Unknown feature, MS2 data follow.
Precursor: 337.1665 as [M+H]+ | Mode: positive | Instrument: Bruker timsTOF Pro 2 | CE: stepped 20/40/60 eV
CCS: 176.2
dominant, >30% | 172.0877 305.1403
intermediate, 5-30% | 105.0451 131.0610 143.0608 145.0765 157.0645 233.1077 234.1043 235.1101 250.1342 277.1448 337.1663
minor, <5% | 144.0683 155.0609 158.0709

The [M+H]+ assignment implies a neutral mass of 337.1665 - 1.0073 = 336.1592 Da.
44 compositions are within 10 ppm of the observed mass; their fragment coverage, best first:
C19H20N4O2 +1.8 ppm, 100%
C12H17FN10O +6.4 ppm, 100%
C9H18F2N10O2 +3.0 ppm, 87%
Fragment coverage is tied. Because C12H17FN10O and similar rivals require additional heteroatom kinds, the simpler C19H20N4O2 is chosen (+1.8 ppm; RDBE 12).
Assign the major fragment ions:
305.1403 C18H17N4O+, loss of methanol (CH4O)
277.1448 C17H17N4+, loss of C2H4O2
172.0877 C10H10N3+, loss of C9H11NO2
158.0709 C9H8N3+, loss of C10H13NO2
155.0609 C10H7N2+, loss of C9H14N2O2
143.0608 C9H7N2+, loss of C10H14N2O2
Interpreted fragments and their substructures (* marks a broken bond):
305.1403 *C(=O)c1cc(NCc2cn(C)nc2-c2cccnc2)ccc1C
277.1448 *c1cc(NCc2cn(C)nc2-c2cccnc2)ccc1C
172.0877 *Cc1cn(C)nc1-c1cccnc1
158.0709 *c1cn(C)nc1-c1cccnc1
Confirmed: COC(=O)c1cc(NCc2cn(C)nc2-c2cccnc2)ccc1C (C19H20N4O2).
